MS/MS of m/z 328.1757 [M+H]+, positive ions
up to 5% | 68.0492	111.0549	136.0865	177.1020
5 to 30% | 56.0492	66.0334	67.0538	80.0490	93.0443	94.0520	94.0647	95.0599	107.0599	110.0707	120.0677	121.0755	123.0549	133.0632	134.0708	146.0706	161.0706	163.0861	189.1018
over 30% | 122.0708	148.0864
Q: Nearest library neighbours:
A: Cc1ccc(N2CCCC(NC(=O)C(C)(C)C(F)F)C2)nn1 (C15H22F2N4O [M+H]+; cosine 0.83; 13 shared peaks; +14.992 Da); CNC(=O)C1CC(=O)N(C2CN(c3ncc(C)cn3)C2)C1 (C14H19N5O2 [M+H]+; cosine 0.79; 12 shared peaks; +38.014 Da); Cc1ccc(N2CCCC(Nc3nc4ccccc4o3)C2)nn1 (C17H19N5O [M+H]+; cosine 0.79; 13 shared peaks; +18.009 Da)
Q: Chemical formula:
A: C17H21N5O2
Q: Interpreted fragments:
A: 148.0864 C8H10N3+, 134.0708 C7H8N3+, 122.0708 C6H8N3+, 95.0599 C5H7N2+, 93.0443 C5H5N2+
Q: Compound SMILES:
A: Cc1ccc(N2CC(N(C)C(=O)c3noc4c3CCCC4)C2)nn1
Q: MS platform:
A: Orbitrap ID-X
Q: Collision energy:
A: NCE 60
